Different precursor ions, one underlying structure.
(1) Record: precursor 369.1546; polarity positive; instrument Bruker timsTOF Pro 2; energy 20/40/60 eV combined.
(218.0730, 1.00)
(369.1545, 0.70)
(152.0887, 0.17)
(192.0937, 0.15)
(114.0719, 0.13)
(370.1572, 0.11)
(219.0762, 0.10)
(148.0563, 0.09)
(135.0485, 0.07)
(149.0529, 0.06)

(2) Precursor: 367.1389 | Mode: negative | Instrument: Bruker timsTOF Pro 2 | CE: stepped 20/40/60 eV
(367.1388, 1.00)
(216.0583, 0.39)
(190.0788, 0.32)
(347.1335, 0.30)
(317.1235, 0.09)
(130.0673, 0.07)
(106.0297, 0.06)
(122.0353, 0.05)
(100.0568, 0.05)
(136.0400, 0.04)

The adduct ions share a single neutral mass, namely 368.1473 from 369.1546 as [M+H]+, 368.1462 from 367.1389 as [M-H]-.
Anyone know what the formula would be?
C17H19F3N4O2
Annotate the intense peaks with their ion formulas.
from the [M+H]+ precursor, 192.0937 C10H11FN3+; 152.0887 C6H12F2NO+; 149.0529 C5H7F2N2O+; 114.0719 C6H9FN+
Compound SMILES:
Cc1cc(NC(=O)N2CCC(F)(F)C(CO)C2)nn1-c1cccc(F)c1
Annotated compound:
4,4-difluoro-N-[1-(3-fluorophenyl)-5-methyl-1H-pyrazol-3-yl]-3-(hydroxymethyl)piperidine-1-carboxamide
